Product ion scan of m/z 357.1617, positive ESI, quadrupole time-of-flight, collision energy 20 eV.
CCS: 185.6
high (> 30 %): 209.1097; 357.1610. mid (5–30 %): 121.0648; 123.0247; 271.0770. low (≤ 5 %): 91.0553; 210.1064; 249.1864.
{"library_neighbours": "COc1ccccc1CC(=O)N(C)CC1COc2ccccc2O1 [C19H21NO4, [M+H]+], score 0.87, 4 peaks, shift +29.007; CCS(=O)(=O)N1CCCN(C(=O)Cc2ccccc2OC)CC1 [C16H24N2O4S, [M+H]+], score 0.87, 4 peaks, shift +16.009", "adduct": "[M+H]+", "formula": "C20H21FN2O3", "precursor_ion": "C20H22FN2O3+", "fragments": "209.1097 C11H14FN2O+; 123.0247 C7H4FO+; 121.0648 C8H9O+", "groups": "amide, methoxy, benzene ring, piperazine, aryl fluoride", "smiles": "c1(CC(=O)N2CCN(C(=O)c3cccc(F)c3)CC2)cccc(OC)c1", "name": "1-[4-(3-fluorobenzoyl)piperazin-1-yl]-2-(3-methoxyphenyl)ethan-1-one"}
